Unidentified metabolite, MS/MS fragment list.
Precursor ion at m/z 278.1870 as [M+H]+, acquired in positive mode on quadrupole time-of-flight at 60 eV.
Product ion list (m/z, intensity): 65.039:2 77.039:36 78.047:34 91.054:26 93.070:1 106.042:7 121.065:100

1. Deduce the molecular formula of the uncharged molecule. C15H23N3O2
2. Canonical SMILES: COc1ccc(CN2CCCN(CC(N)=O)CC2)cc1
